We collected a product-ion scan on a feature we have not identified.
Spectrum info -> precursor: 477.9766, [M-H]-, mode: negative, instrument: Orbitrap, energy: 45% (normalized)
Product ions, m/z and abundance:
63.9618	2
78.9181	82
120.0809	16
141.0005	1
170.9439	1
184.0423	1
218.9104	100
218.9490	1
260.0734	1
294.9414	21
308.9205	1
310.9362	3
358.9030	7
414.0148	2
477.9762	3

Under [M-H]-, neutral M equals 477.9766 + 1.0073 = 478.9839 Da.
The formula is C20H18BrNO4S2 (-4.6 ppm, RDBE 12).
Here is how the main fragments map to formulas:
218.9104 C6H4BrO2S-, loss of C14H13NO2S
120.0809 C8H10N-, loss of C12H7BrO4S2
78.9181 Br-, loss of C20H17NO4S2; bromide
Cleavage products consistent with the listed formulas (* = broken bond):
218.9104 *S(=O)(=O)c1ccc(Br)cc1
120.0809 *Nc1ccc(C)cc1C
Structure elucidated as Cc1ccc(NS(=O)(=O)c2cccc(S(=O)(=O)c3ccc(Br)cc3)c2)c(C)c1; its formula is C20H18BrNO4S2.
